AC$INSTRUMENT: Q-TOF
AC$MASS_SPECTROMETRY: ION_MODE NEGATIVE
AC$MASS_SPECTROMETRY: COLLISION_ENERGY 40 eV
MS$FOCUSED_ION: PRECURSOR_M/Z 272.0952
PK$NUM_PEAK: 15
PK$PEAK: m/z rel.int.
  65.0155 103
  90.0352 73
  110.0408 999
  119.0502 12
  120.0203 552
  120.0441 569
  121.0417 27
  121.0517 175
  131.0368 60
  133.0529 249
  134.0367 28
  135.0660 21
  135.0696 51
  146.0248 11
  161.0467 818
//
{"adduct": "[M-H]-", "formula": "C13H12FN5O", "groups": "amide; aniline nitrogen; nitrile; benzene ring; pyrazole; aryl fluoride", "smiles": "Cc1nn(CC(=O)Nc2cccc(F)c2)c(N)c1C#N"}
